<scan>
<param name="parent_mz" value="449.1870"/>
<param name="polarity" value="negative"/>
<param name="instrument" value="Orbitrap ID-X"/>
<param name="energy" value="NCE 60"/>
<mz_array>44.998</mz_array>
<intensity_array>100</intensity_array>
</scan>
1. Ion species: [M+HCOO]-
2. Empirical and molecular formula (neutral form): C20H28N4O3S
3. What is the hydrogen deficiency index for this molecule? 9
4. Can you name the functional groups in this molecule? amide; sulfonamide; benzene ring; pyrazole
5. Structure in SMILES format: Cn1cc(S(=O)(=O)N2CCCN(C(=O)c3ccc(C(C)(C)C)cc3)CC2)cn1
